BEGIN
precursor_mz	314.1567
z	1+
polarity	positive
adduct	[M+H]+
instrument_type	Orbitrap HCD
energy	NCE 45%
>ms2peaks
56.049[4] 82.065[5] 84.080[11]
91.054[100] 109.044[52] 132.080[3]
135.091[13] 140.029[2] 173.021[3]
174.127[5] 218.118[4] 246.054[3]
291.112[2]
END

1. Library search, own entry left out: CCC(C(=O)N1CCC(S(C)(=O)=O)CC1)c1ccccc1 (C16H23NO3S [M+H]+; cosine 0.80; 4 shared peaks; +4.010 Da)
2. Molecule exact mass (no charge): 313.1500
3. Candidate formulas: C19H23NOS (-2.0 ppm), C13H26Cl2FN3 (+2.1 ppm), C11H25ClFN5S (-2.9 ppm); 13 CHNOPSFCl formulas within 5 ppm
4. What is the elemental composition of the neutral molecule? C19H23NOS
5. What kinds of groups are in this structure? tertiary amine, thioether, benzene ring, piperidine
6. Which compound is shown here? 1-benzyl-4-piperidinyl 4-(methylsulfanyl)phenyl ether
7. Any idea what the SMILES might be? CSc1ccc(OC2CCN(Cc3ccccc3)CC2)cc1
